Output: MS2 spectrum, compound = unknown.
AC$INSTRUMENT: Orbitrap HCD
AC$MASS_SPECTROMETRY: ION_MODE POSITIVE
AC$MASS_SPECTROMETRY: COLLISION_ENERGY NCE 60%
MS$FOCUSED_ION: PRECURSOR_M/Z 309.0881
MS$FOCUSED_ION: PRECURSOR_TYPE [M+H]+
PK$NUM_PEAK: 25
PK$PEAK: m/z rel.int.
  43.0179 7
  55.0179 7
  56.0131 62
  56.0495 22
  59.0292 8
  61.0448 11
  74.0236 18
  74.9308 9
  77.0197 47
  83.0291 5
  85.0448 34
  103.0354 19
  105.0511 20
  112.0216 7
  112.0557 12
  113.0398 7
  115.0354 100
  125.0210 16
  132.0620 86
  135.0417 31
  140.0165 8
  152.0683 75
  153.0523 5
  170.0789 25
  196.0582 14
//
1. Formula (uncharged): C12H15F3N2O2S
2. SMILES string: Cc1cscc1NC(=O)N1CCC(O)(C(F)(F)F)CC1
